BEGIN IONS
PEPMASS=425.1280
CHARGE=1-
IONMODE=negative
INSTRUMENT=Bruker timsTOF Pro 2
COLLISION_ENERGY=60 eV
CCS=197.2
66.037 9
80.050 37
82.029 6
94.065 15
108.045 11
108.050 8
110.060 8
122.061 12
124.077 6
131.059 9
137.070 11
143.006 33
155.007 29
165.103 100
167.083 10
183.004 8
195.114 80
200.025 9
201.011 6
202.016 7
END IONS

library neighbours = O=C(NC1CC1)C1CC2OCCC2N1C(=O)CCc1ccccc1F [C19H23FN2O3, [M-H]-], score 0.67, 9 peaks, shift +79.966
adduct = [M+HCOO]-
neutral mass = 380.1303
candidate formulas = C15H21ClN8S (-0.1 ppm), C19H22ClFN2O3 (-1.3 ppm), C25H17FN2O (-7.1 ppm); 131 CHNOPSFCl formulas within 10 ppm
formula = C19H22ClFN2O3
fragments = 195.114 C10H15N2O2-; 165.103 C9H13N2O-; 155.007 C8H5ClF-; 143.006 C7H5ClF-; 80.050 C5H6N-
smiles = O=C(NC1CC1)C1CC2OCCC2N1C(=O)CCc1ccc(Cl)c(F)c1
